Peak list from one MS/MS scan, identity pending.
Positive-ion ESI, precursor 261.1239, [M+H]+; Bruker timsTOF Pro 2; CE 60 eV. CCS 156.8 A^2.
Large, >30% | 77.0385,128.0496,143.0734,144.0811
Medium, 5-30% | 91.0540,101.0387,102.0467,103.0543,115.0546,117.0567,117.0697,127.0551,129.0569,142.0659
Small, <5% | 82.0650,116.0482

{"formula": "C14H16N2O3", "smiles": "CC(NC(=O)Cc1cn(C)c2ccccc12)C(=O)O"}
